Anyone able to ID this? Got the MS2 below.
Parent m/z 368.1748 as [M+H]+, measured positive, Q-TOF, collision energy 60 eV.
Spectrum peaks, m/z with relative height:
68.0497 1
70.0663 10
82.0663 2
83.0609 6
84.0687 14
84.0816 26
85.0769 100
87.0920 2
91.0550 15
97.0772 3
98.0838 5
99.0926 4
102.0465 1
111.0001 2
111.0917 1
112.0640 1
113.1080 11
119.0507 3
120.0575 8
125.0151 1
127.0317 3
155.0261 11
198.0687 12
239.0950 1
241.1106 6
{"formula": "C18H26ClN3O3", "smiles": "O=C(NC1CCOCC1)N1CCN(CCOc2ccccc2Cl)CC1"}
